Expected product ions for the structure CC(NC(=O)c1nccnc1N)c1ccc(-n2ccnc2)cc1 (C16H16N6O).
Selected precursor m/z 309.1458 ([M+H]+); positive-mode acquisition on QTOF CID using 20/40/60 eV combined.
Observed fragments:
strong (>30%): 171.091 214.098 309.147
medium (5-30%): 144.070 172.090
weak (<5%): 156.069 170.072 188.119
Collision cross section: 184.6
